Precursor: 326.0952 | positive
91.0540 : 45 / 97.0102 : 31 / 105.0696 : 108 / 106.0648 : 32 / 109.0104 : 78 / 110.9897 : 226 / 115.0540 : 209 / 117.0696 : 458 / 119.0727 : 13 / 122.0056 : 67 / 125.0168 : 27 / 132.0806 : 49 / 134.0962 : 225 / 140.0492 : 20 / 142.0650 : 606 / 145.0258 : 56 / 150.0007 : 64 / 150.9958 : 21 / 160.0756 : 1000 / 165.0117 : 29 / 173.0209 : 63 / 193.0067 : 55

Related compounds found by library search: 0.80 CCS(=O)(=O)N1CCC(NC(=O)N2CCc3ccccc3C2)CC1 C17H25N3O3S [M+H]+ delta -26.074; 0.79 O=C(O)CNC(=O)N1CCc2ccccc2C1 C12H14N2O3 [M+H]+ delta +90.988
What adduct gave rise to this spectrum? [M+H]+
Molecular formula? C17H15N3O2S
Class-specific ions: 91.0540 = benzyl/tropylium
State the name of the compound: 1-(1,2,3,4-TETRAHYDROISOQUINOLIN-2-YL)-2-[5-(THIOPHEN-3-YL)-1,3,4-OXADIAZOL-2-YL]ETHAN-1-ONE
Structure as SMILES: c1cccc2c1CCN(C(=O)Cc1nnc(-c3ccsc3)o1)C2
MS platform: Orbitrap ID-X
CE: NCE 60%
